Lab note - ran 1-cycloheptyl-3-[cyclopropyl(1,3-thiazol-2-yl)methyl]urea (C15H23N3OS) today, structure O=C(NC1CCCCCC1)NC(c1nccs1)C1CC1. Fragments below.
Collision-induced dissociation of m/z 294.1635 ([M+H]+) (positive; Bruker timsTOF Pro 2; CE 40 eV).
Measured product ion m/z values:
- s [over 30%]: 138.038 [C7H8NS+]
- m [5 to 30%]: 123.014 [C6H5NS+] 136.022 [C7H6NS+]
- w [up to 5%]: 98.006 [C4H4NS+]
CCS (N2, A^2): 172.4
